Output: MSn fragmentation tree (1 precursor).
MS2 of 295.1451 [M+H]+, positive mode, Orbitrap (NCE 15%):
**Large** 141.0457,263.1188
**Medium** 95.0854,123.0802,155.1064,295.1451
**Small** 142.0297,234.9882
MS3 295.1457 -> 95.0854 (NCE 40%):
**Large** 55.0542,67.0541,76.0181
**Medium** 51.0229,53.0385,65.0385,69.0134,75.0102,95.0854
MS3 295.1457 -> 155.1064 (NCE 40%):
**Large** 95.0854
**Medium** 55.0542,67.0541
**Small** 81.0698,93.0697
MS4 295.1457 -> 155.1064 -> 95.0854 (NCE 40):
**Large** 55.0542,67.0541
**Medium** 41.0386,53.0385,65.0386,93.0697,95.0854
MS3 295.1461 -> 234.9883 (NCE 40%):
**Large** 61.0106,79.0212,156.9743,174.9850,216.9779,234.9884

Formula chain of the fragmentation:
C15H20FN2O3+ -(C8H9FN2O3)-> C7H11+
C15H20FN2O3+ -(C6H5FN2O)-> C9H15O2+ -(C2H4O2)-> C7H11+
{"formula": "C15H19FN2O3", "smiles": "C1CCC(C)(NC(=O)c2ccc(F)cn2)C(C(=O)OC)C1"}
